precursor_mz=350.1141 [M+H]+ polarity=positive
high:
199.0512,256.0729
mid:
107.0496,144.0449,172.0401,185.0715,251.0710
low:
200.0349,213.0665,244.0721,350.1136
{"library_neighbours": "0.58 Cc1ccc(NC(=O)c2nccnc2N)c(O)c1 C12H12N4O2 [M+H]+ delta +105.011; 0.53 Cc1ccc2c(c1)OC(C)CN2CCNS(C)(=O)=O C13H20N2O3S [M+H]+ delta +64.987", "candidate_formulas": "C19H15N3O4 (+1.6 ppm), C9H21F2N5O3S2 (+4.1 ppm), C14H21FNO6P (-6.4 ppm), C9H16ClF4N7O (+7.8 ppm), C16H16F5NO2 (-9.4 ppm); 87 CHNOPSFCl formulas within 10 ppm", "formula": "C19H15N3O4", "fragments": "256.0729 C13H10N3O3+; 251.0710 C16H11O3+; 144.0449 C9H6NO+", "groups": "amide, benzene ring, furan", "smiles": "Cc1nonc1NC(=O)c1oc2ccccc2c1COc1ccccc1", "name": "N-(4-methyl-1,2,5-oxadiazol-3-yl)-3-(phenoxymethyl)-1-benzofuran-2-carboxamide", "instrument": "Bruker timsTOF Pro 2", "collision_energy": "20 eV", "ccs": "183.2"}
